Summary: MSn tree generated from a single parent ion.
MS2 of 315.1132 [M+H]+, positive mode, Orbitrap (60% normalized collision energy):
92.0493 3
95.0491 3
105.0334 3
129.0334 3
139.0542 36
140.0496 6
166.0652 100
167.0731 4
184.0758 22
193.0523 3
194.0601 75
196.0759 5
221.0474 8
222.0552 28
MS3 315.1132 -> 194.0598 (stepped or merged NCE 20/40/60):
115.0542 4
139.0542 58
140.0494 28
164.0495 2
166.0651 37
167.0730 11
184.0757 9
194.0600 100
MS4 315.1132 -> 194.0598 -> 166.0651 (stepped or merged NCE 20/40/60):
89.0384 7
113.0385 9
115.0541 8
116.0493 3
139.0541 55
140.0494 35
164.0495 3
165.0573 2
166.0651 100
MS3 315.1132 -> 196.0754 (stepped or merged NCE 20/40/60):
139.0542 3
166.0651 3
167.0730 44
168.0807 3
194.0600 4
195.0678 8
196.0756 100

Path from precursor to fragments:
C20H15N2O2+ -(C7H7NO)-> C13H8NO+ -(CO)-> C12H8N+
C20H15N2O2+ -(C7H5NO)-> C13H10NO+
{"formula": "C20H14N2O2", "smiles": "O=C(Nc1ccccc1)c1ccc2noc(-c3ccccc3)c2c1", "name": "N,3-diphenyl-2,1-benzoxazole-5-carboxamide"}
